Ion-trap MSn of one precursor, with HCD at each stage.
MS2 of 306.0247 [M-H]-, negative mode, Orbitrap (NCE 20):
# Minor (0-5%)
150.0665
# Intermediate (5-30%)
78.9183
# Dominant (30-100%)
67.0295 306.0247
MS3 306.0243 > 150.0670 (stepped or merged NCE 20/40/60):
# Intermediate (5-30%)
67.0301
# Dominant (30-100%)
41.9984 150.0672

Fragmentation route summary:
C13H13BrN3O- -(C6H5Br)-> C7H8N3O-
Formula	C13H14BrN3O
Smiles	O=C(NCCCn1ccnc1)c1cccc(Br)c1
